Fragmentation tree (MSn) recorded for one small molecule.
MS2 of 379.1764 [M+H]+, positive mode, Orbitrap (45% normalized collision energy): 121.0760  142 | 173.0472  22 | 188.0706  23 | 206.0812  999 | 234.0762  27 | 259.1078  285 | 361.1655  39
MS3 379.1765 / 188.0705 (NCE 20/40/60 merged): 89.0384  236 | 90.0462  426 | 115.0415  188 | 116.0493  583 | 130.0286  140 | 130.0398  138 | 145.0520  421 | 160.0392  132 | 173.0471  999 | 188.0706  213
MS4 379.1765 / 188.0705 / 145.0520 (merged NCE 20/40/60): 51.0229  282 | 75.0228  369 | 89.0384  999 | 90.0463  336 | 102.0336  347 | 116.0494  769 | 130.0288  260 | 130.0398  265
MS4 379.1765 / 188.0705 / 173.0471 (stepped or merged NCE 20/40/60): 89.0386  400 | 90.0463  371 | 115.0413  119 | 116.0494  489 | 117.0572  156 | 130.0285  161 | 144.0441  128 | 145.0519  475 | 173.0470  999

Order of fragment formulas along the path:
C21H23N4O3+, minus C10H13N3O gives C11H10NO2+, minus C2H3O gives C9H7NO+
C21H23N4O3+, minus C10H13N3O gives C11H10NO2+, minus CH3 gives C10H7NO2+
{"formula": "C21H22N4O3", "smiles": "O(C)c1cc(C(=O)N2CCN(c3ccccn3)CC2)nc2ccc(OC)cc12"}
